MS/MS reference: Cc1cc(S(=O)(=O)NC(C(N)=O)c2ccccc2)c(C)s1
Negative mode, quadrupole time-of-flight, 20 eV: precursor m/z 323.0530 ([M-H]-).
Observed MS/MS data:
          m/z (Th)  RelativeIntensity                ion
--------------------------------------------------------
          323.0524                 40      C14H15N2O3S2-
          280.0469                100       C13H14NO2S2-
          174.9891                 97          C6H7O2S2-
          168.0121                 37          C7H6NO2S-
          111.0271                 18             C6H7S-
CCS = 169.7
